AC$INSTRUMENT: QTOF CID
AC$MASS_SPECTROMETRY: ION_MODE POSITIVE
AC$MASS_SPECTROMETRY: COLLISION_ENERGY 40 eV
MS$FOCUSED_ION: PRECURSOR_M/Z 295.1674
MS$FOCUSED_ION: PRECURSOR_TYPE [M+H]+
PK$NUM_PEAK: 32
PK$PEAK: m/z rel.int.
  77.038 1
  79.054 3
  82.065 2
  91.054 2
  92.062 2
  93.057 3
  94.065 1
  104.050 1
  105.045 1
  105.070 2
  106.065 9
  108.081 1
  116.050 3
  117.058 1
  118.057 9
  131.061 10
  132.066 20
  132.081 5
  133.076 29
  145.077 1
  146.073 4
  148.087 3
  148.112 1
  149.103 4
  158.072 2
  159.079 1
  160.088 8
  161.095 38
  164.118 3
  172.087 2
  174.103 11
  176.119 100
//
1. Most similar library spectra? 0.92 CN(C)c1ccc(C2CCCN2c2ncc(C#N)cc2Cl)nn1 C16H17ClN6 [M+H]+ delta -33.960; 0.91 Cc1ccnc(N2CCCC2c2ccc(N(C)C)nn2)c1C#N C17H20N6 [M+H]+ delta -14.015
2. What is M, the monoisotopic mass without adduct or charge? 294.1593
3. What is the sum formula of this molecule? C16H18N6
4. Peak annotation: 176.119 C10H14N3+; 174.103 C10H12N3+; 161.095 C9H11N3+; 133.076 C8H9N2+; 131.061 C8H7N2+
5. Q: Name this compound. 2-{2-[6-(dimethylamino)pyridazin-3-yl]pyrrolidin-1-yl}pyridine-3-carbonitrile
6. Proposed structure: CN(C)c1ccc(C2CCCN2c2ncccc2C#N)nn1
